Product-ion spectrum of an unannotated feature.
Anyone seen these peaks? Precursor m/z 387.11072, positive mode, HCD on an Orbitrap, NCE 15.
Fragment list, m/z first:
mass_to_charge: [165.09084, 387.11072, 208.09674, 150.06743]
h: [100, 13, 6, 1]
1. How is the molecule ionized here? [M+H]+
2. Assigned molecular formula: C20H19ClN2O4
3. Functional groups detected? amide; methoxy; benzene ring; aryl chloride
4. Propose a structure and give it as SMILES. C(CNC(=O)c1cc(-c2ccccc2Cl)on1)c1ccc(OC)c(OC)c1
